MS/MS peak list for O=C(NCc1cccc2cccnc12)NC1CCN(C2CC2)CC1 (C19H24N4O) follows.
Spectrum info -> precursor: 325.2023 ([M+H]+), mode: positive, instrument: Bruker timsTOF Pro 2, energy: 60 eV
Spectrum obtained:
strong (>30%): 142.066
medium (5-30%): 115.055 124.113 141.058
weak (<5%): 96.081 116.050
